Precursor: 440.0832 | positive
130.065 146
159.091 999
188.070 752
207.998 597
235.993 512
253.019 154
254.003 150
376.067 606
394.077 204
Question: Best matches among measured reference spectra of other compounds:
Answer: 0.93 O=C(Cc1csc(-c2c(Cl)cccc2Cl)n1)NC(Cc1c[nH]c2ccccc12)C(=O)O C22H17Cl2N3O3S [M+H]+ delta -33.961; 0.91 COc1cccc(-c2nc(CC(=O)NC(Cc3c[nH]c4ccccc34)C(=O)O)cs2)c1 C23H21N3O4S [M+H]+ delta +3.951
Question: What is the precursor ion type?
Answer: [M+H]+
Question: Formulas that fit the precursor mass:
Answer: C22H18ClN3O3S (+0.4 ppm), C19H13N5O8 (-1.1 ppm), C12H21ClF6NO5P (+2.1 ppm), C18H11F2N9OS (-3.7 ppm), C15H20ClF5NO4P (+4.7 ppm); 149 CHNOPSFCl formulas within 5 ppm
Question: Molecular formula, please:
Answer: C22H18ClN3O3S
Question: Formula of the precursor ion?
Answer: C22H19ClN3O3S+
Question: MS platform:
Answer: Orbitrap ID-X
Question: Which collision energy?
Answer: NCE 30
